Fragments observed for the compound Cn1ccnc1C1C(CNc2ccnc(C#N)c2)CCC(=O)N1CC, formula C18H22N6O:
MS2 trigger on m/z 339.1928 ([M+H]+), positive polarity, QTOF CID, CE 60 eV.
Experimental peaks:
| m/z | rel. int. |
|---|---|
| 83.061 | 17 |
| 95.061 | 19 |
| 105.045 | 26 |
| 119.061 | 9 |
| 120.069 | 13 |
| 121.077 | 59 |
| 126.092 | 28 |
| 132.057 | 100 |
| 133.077 | 28 |
| 135.093 | 48 |
| 147.093 | 7 |
| 163.087 | 11 |
CCS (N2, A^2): 184.8
